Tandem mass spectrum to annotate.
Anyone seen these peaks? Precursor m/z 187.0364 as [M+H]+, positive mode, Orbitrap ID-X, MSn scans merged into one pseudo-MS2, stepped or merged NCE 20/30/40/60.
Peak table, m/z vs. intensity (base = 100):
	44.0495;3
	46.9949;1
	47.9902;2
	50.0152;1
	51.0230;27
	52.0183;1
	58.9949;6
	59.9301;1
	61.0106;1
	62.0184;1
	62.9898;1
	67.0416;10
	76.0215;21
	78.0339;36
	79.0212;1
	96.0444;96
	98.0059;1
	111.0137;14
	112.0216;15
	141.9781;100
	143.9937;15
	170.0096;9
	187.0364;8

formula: C7H10N2S2
smiles: NCCSSc1ccccn1
